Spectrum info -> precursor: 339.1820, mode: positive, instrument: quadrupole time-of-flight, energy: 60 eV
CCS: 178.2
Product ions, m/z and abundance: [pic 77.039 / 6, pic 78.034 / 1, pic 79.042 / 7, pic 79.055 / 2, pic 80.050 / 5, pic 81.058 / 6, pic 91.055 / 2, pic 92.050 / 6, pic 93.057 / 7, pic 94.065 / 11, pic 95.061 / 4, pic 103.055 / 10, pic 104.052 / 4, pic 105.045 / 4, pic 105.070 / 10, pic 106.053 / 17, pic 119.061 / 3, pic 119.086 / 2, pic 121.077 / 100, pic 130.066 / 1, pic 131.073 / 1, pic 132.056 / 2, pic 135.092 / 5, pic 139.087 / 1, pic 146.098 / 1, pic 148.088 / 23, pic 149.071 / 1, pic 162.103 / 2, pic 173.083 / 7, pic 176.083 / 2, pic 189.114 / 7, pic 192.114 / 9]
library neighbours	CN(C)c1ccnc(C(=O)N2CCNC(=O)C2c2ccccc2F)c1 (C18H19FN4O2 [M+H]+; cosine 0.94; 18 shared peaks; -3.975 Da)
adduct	[M+H]+
candidate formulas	C16H31FO2S2 (-0.7 ppm), C19H22N4O2 (+1.3 ppm), C9H23FN10OS (-4.1 ppm), C13H27ClN4O4 (+7.8 ppm), C15H18N10 (+9.3 ppm); 39 CHNOPSFCl formulas within 10 ppm
formula	C19H22N4O2
fragments	148.088 C8H10N3+; 121.077 C7H9N2+; 106.053 C6H6N2+; 105.070 C8H9+; 103.055 C8H7+
groups	amide, lactam, benzene ring, pyridine, piperazine
smiles	c1cnc(C(=O)N2CCNC(=O)C2c2ccccc2C)cc1N(C)C
